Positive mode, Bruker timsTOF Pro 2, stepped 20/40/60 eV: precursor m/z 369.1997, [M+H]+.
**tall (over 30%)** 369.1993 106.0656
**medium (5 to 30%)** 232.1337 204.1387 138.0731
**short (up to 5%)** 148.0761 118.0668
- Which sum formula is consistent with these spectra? C19H26F2N2O3
- Suggested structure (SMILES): CC(C)(C)CC(=O)Nc1ccc(CC(=O)N2CCOCC(F)(F)C2)cc1
- Compound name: N-{4-[2-(6,6-difluoro-1,4-oxazepan-4-yl)-2-oxoethyl]phenyl}-3,3-dimethylbutanamide
